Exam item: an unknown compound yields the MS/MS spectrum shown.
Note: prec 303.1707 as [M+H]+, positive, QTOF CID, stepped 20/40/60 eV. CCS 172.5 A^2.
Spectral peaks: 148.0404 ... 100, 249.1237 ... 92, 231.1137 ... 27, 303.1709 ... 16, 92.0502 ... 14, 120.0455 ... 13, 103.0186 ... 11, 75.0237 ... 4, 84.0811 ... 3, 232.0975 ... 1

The [M+H]+ assignment implies a neutral mass of 303.1707 - 1.0073 = 302.1634 Da.
The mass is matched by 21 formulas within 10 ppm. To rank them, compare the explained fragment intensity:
C17H22N2O3 +1.3 ppm, 100%
C12H23ClN6O +4.1 ppm, 89%
C10H22N8OS -1.0 ppm, 61%
C11H23N6O2P +4.7 ppm, 58%
Taking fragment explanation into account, C17H22N2O3 ranks highest (+1.3 ppm; RDBE 8).
Diagnostic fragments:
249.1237 C13H17N2O3+, loss of C4H6
231.1137 C13H15N2O2+, loss of C4H8O
148.0404 C8H6NO2+, loss of C9H17NO
120.0455 C7H6NO+, loss of C10H17NO2
92.0502 C6H6N+, loss of C11H17NO3
Assign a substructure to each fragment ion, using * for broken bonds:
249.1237 *OC1CCCN(C(=O)c2cccc(C(N)=O)c2)C1
231.1137 *C1CCCN(C(=O)c2cccc(C(N)=O)c2)C1
148.0404 *C(=O)c1cccc(C(N)=O)c1
120.0455 *c1cccc(C(N)=O)c1
Structure: NC(=O)c1cccc(C(=O)N2CCCC(OCC3CC3)C2)c1 (C17H22N2O3).
